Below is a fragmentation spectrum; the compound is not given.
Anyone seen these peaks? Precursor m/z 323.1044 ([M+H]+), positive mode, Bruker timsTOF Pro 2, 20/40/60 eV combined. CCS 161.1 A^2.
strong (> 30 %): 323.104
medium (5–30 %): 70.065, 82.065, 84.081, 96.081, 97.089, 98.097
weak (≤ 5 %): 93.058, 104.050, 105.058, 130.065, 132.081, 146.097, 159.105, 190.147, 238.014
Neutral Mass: 322.0963
Precursor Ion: C13H18F3N2O2S+
Fragments: 238.014 C8H7F3NO2S+, 104.050 C7H6N+, 98.097 C6H12N+, 97.089 C6H11N+, 96.081 C6H10N+, 84.081 C5H10N+, 82.065 C5H8N+, 70.065 C4H8N+
Diagnostic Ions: 70.065 = pyrrolinium (proline/pyrrolidine immonium)
Formula: C13H17F3N2O2S
Rdbe: 5
Groups: sulfone, tertiary amine, aniline nitrogen, benzene ring, pyrrolidine, trifluoromethyl
Smiles: CN1CCC(CNc2ccccc2S(=O)(=O)C(F)(F)F)C1
